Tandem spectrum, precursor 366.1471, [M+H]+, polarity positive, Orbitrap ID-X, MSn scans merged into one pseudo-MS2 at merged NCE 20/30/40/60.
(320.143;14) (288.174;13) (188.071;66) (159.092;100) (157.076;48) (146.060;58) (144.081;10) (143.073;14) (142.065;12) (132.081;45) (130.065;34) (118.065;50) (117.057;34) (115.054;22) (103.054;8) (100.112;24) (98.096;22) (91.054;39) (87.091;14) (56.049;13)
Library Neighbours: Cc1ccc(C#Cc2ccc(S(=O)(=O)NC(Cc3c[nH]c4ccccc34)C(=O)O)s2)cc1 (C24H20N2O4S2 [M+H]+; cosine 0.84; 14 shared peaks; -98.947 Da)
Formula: C17H23N3O4S
Fragments: 188.071 C11H10NO2+, 159.092 C10H11N2+, 157.076 C10H9N2+, 132.081 C9H10N+, 130.065 C9H8N+, 118.065 C8H8N+, 117.057 C8H7N+, 100.112 C6H14N+
Diagnostic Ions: 159.092 = tryptophan immonium, 130.065 = indolylmethyl (quinolinium)
Smiles: CC1CCN(S(=O)(=O)NC(Cc2c[nH]c3ccccc23)C(=O)O)CC1
